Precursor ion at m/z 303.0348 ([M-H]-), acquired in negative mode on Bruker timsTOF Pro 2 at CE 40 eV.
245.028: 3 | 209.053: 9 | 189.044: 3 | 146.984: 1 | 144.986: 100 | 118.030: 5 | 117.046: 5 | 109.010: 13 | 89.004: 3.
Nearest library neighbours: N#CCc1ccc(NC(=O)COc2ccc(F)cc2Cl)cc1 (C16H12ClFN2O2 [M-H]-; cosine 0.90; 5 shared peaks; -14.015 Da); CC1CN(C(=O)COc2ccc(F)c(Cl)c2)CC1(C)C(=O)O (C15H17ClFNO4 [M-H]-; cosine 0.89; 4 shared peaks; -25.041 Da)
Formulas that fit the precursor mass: C10H13ClF4N2S (-1.1 ppm), C15H10ClFN2O2 (+2.0 ppm), C10H19Cl2O4P (+7.5 ppm); 70 CHNOPSFCl formulas within 10 ppm
Anyone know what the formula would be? C15H10ClFN2O2
What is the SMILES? N#Cc1ccc(NC(=O)COc2ccc(F)cc2Cl)cc1
Record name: 2-(2-chloro-4-fluorophenoxy)-N-(4-cyanophenyl)acetamide
